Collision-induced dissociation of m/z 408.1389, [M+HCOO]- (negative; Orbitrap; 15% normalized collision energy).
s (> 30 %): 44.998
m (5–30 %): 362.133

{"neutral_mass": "363.1405", "formula": "C21H21N3OS", "fragments": "362.133 C21H20N3OS-", "smiles": "CCC(C(=O)Nc1cccc(-c2cn3c(n2)SCC3)c1)c1ccccc1"}
